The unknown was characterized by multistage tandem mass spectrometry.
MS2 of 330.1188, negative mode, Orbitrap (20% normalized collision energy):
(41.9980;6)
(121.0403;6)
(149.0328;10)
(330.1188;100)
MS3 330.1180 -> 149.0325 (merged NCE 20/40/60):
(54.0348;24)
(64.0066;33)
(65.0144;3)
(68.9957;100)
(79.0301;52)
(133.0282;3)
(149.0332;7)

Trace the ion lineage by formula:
C13H15F3N5O2- -(C8H11N3O2)-> C5H4F3N2-
PRECURSOR_TYPE: [M-H]-
Which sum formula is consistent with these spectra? C13H16F3N5O2
Report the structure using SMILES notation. COC(C(=O)NCc1cc(C(F)(F)F)nn1C)c1cnn(C)c1
